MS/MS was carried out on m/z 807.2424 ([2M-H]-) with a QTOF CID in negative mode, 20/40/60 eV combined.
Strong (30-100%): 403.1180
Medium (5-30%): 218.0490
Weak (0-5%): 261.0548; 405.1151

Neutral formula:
C19H21ClN4O4
Can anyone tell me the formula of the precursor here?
C38H41Cl2N8O8-
What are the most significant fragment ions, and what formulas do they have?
403.1180 C19H20ClN4O4-; 218.0490 C11H9ClN3-
Elucidated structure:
O=C(O)CC1(NC(=O)c2nc(C3CC3)n(-c3ccccc3Cl)n2)CCOCC1
